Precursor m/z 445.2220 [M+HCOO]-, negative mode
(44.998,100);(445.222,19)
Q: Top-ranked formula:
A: C24H32O5
Q: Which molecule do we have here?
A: deprodone propionate
Q: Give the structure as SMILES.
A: CCC(=O)OC1(C(C)=O)CCC2C3CCC4=CC(=O)C=CC4(C)C3C(O)CC21C
Q: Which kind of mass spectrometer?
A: Orbitrap ID-X
Q: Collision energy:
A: 15% (normalized)
